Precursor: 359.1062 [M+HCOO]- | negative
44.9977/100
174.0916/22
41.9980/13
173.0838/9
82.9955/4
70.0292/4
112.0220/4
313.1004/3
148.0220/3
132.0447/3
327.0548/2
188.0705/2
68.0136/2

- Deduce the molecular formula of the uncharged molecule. C17H18N2O2S
- Proposed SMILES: O=C(Cc1ccc(NC(=O)C2CC2)cc1)NCc1cccs1
- Which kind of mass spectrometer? Orbitrap ID-X
- Which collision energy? NCE 60
